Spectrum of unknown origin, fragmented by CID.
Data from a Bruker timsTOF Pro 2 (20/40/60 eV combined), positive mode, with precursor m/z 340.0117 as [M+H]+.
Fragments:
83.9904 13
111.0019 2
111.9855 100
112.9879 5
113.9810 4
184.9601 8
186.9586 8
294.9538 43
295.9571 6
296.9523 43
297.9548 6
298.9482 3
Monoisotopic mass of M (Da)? 339.0041. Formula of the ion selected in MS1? C13H15BrN3OS+. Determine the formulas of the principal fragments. 294.9538 C11H8BrN2OS+, 111.9855 C4H2NOS+, 83.9904 C3H2NS+. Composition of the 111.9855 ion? C4H2NOS+. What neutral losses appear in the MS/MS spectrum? C2H7N (dimethylamine or ethylamine) to 294.9538. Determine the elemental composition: C13H14BrN3OS. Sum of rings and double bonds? 8. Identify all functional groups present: amide; tertiary amine; benzene ring; thiazole; aryl bromide. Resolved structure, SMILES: CN(C)Cc1ccc(NC(=O)c2cscn2)cc1Br. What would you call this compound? N-{3-bromo-4-[(dimethylamino)methyl]phenyl}-1,3-thiazole-4-carboxamide.
